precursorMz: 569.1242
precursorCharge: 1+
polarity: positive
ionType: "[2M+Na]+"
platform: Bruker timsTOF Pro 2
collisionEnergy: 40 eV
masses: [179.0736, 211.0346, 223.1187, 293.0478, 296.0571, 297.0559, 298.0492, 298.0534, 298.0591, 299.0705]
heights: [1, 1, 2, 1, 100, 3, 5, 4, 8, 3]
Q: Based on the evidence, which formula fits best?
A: C11H15NO5S
Q: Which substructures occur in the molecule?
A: ester; methoxy; sulfonamide; benzene ring
Q: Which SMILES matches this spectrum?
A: COC(=O)c1cc(CNS(C)(=O)=O)ccc1OC
